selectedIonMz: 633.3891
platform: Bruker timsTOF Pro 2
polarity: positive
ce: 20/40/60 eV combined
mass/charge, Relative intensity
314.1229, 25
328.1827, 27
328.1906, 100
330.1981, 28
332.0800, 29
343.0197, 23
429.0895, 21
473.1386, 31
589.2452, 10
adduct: [2M+Na]+
formula: C18H27NO3
